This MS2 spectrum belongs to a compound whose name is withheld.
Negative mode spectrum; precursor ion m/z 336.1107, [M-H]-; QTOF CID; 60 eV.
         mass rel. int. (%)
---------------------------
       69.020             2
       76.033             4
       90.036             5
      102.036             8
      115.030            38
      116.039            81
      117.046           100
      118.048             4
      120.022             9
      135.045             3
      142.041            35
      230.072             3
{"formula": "C17H15N5O3", "name": "methyl 4-({[3-(1H-1,2,3,4-tetrazol-1-yl)phenyl]formamido}methyl)benzoate", "smiles": "COC(=O)c1ccc(CNC(=O)c2cccc(-n3cnnn3)c2)cc1"}
